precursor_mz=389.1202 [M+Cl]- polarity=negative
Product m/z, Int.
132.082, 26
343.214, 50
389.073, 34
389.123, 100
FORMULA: C18H24ClFN2O2
SMILES: C1CCC(O)(CN(C)C(=O)NC2CC(c3ccc(F)c(Cl)c3)C2)C1
INSTRUMENT: Orbitrap ID-X, MSn scans merged into one pseudo-MS2
COLLISION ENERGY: NCE 15/20/40/60 merged
